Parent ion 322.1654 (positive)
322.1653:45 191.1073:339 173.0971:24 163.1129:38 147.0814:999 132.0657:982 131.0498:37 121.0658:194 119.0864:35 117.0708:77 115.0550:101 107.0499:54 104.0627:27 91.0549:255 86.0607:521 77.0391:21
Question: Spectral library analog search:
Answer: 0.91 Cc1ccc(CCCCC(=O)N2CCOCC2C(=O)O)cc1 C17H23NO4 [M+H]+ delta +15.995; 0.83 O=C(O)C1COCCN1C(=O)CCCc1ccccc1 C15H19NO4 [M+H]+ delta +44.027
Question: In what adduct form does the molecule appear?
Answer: [M+H]+
Question: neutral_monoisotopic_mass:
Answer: 321.1576
Question: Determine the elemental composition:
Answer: C17H23NO5
Question: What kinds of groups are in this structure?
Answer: carboxylic acid; amide; methoxy; benzene ring; morpholine
Question: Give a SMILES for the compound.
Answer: N1(C(=O)CCCCc2ccc(OC)cc2)CCOCC1C(=O)O
Question: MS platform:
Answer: Bruker timsTOF Pro 2
Question: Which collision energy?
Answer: 20/40/60 eV combined
Question: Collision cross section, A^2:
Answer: 173.5
